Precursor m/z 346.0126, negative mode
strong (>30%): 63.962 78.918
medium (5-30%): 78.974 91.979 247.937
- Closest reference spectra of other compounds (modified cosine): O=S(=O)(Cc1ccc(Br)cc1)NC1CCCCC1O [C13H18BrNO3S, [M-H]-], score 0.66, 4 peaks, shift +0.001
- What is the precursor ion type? [M-H]-
- What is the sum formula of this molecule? C13H18BrNO3S
- Anyone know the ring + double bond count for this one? 5
- What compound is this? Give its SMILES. O=S(=O)(Cc1ccc(Br)cc1)NCC1(O)CCCC1
- Instrument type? Bruker timsTOF Pro 2
- Collision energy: 60 eV
- CCS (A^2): 172.6
